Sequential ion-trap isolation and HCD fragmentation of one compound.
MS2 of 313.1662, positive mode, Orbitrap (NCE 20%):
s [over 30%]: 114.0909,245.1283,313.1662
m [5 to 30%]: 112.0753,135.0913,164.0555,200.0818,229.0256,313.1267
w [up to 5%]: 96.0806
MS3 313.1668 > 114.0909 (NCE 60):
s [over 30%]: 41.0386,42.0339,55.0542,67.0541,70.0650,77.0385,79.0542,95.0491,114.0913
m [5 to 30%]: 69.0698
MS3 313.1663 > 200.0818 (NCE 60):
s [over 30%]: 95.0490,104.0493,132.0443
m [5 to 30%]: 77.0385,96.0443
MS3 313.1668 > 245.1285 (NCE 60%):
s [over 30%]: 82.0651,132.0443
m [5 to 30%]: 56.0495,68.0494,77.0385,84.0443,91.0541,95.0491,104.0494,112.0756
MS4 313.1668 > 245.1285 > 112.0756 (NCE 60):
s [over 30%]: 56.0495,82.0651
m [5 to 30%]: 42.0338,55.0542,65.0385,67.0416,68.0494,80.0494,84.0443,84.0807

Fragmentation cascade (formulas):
C17H21N4O2+ -(C11H9N3O)-> C6H12NO+
C17H21N4O2+ -(C6H11NO)-> C11H10N3O+
C17H21N4O2+ -(C3H4N2)-> C14H17N2O2+ -(C8H7NO)-> C6H10NO+
Question: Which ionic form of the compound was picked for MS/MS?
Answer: [M+H]+
Question: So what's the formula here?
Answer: C17H20N4O2
Question: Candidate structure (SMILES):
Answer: O=C(Nc1cccc(Cn2cccn2)c1)N1C2CCC1COC2
